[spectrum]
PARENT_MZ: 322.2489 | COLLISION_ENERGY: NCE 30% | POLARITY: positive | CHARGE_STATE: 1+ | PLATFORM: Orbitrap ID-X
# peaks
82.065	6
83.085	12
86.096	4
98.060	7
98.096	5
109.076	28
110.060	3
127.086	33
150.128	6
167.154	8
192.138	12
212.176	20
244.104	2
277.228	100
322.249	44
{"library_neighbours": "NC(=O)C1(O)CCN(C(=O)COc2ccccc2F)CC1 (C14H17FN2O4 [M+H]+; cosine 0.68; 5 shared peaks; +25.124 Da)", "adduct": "[M+H]+", "formula": "C18H31N3O2", "precursor_ion": "C18H32N3O2+", "fragments": "277.228 C17H29N2O+, 212.176 C11H22N3O+, 127.086 C6H11N2O+, 109.076 C6H9N2+, 83.085 C6H11+", "neutral_losses": "CH3NO (formamide (or NH3 + CO)) to 277.228", "groups": "amide; tertiary amine; piperidine", "smiles": "NC(=O)C1(N2CCCCC2)CCN(C(=O)C2CCCCC2)CC1"}
